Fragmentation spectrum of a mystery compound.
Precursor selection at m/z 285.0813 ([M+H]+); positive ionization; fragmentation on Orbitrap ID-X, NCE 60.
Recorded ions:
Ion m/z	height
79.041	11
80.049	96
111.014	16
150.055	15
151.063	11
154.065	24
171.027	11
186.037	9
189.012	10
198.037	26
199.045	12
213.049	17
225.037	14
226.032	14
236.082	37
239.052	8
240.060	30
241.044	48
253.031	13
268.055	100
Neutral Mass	284.0732
Precursor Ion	C14H13N4OS+
Fragments	268.055 C14H10N3OS+, 240.060 C13H10N3S+, 80.049 C5H6N+
Neutral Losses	H3N (ammonia) to 268.055
Formula	C14H12N4OS
Rdbe	11
Class	Organoheterocyclic compounds > Diazanaphthalenes > Benzodiazines
Groups	benzene ring; pyridine; pyrimidine
Smiles	Cc1ccc2[nH]c(N)nc(=O)c2c1Sc1ccncc1
Name	Nolatrexed
